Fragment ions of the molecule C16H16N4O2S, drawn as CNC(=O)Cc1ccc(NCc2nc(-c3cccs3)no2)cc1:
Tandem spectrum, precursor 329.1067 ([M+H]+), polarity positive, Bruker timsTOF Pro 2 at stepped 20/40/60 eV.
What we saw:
89.039:5[C7H5+] 90.046:7[C7H6+] 91.054:13[C7H7+] 106.064:5[C7H8N+] 110.006:3 117.058:3[C8H7N+] 118.066:33[C8H8N+] 119.073:32[C8H9N+] 146.061:27[C9H8NO+] 177.103:100[C10H13N2O+] 270.073:2
Ion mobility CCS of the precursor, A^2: 178.5
